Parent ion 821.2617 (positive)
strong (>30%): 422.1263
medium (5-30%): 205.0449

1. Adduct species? [2M+Na]+
2. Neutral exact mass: 399.1365
3. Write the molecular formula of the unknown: C19H21N5O3S
4. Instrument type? Bruker timsTOF Pro 2
5. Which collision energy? 60 eV
6. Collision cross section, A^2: 278.8
